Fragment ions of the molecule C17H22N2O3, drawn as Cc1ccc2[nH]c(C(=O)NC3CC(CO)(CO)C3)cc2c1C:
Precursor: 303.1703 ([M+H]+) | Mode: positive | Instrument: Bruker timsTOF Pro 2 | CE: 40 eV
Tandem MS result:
{"x": [172.076, 144.081, 117.070, 146.097, 79.054, 131.074, 77.038], "relInt": [999, 328, 239, 107, 90, 67, 28], "annotation": ["C11H10NO+", "C10H10N+", "", "C10H12N+", "C6H7+", "C9H9N+", "C6H5+"]}
